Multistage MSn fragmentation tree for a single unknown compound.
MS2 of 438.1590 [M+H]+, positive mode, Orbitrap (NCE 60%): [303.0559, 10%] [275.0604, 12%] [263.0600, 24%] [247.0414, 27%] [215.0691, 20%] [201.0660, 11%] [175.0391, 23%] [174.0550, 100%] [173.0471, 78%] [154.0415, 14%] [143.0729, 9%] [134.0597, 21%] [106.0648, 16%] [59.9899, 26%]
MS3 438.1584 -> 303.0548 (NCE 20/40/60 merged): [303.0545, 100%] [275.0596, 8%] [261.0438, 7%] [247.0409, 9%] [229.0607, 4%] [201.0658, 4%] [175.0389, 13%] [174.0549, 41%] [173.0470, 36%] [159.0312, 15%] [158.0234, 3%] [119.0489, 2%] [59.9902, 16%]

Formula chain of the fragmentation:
C22H24N5O3S+ -(C9H13N)-> C13H11N4O3S+
1. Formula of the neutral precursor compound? C22H23N5O3S
2. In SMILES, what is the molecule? c1(NC(=O)CSc2nnc(-c3cc4cccc(OC)c4o3)n2N)ccccc1C(C)C
